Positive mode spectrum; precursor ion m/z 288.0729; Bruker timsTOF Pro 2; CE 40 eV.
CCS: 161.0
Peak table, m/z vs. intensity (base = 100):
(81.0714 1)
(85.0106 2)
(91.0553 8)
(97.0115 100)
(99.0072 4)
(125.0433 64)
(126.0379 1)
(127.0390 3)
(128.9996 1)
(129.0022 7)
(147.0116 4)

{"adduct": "[M+H]+", "neutral_mass": "287.0650", "fragments": "147.0116 C5H7O3S+, 125.0433 C7H9S+, 97.0115 C5H5S+", "formula": "C12H17NO3S2", "smiles": "N(C(=O)C1CCS(=O)(=O)C1)C(C)Cc1cccs1", "name": "1,1-dioxo-N-[1-(thiophen-2-yl)propan-2-yl]-1lambda6-thiolane-3-carboxamide"}
